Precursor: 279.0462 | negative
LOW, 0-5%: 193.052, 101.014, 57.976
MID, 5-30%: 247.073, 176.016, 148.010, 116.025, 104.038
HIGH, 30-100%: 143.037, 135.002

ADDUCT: [M-H]-
NEUTRAL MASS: 280.0531
FORMULA: C13H8N6S
PRECURSOR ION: C13H7N6S-
SMILES: N#Cc1ccc(Sc2nnc(-c3ccncc3)[nH]2)nc1
INSTRUMENT: Bruker timsTOF Pro 2
COLLISION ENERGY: 40 eV
CCS: 162.8
